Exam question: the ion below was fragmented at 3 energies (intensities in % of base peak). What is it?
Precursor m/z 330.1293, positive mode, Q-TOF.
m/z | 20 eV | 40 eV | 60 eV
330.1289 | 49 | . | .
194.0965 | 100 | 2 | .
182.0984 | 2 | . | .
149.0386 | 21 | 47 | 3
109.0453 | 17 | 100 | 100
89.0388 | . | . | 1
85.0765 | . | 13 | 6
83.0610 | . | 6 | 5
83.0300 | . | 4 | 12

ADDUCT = [M+H]+
FORMULA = C14H20FN3O3S
NAME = 4-[2-(2-fluorophenyl)acetyl]-N,N-dimethylpiperazine-1-sulfonamide
SMILES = CN(C)S(=O)(=O)N1CCN(C(=O)Cc2ccccc2F)CC1
